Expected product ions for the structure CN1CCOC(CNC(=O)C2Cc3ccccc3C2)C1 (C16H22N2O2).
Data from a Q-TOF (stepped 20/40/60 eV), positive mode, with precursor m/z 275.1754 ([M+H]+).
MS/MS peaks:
mass 88.0758, h 3, assignment C4H10NO+ | mass 91.0548, h 16, assignment C7H7+ | mass 114.0919, h 32, assignment C6H12NO+ | mass 115.0548, h 37, assignment C9H7+ | mass 117.0705, h 83, assignment C9H9+ | mass 131.1187, h 22, assignment C6H15N2O+ |
mass 275.1759, h 100, assignment C16H23N2O2+
